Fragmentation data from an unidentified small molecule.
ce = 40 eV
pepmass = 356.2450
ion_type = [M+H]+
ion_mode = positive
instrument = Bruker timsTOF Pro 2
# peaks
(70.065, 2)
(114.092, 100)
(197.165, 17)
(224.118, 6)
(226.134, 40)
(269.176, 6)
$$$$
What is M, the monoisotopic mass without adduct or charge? 355.2372
Composition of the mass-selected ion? C20H30N5O+
Identify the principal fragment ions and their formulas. 269.176 C16H21N4+, 226.134 C14H16N3+, 224.118 C14H14N3+, 197.165 C11H21N2O+, 114.092 C6H12NO+
Ion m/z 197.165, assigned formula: C11H21N2O+
Neutral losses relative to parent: C4H9NO (morpholine) to 269.176
Which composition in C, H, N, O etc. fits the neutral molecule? C20H29N5O
rdbe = 9
Does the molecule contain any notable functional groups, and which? tertiary amine; aniline nitrogen; benzene ring; piperidine; morpholine; pyrimidine
Connectivity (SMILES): Cc1ccc2ncnc(NC3CCCN(CCN4CCOCC4)C3)c2c1
Substance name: 6-methyl-N-{1-[2-(morpholin-4-yl)ethyl]piperidin-3-yl}quinazolin-4-amine
